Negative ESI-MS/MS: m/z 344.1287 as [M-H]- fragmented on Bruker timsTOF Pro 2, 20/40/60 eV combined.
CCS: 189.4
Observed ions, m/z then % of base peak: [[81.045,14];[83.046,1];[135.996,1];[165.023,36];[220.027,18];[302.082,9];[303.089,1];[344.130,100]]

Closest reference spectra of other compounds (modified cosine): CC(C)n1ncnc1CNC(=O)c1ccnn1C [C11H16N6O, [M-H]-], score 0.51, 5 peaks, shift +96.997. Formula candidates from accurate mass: C17H20ClN5O (+1.0 ppm), C17H22F3NOS (-4.2 ppm), C10H23N3O10 (-6.9 ppm), C16H25FNO2PS (+9.3 ppm); 64 CHNOPSFCl formulas within 10 ppm. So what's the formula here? C17H20ClN5O. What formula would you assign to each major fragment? 302.082 C14H13ClN5O-; 165.023 C8H6ClN2-; 81.045 C4H5N2-. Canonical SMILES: Cc1cc(C(=O)NCc2nc3cc(Cl)ccc3n2C)nn1C(C)C. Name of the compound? N-[(5-chloro-1-methyl-1H-1,3-benzodiazol-2-yl)methyl]-5-methyl-1-(propan-2-yl)-1H-pyrazole-3-carboxamide.
